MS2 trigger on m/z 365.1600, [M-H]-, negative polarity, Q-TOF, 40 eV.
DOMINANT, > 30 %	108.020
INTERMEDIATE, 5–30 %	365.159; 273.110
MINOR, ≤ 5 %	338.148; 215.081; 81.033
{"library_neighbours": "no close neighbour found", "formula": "C18H21F3N4O", "precursor_ion": "C18H20F3N4O-", "smiles": "O=C(CC1CCC(C(F)(F)F)CC1)Nc1cnn(Cc2ccncc2)c1", "name": "N-{1-[(pyridin-4-yl)methyl]-1H-pyrazol-4-yl}-2-[4-(trifluoromethyl)cyclohexyl]acetamide"}
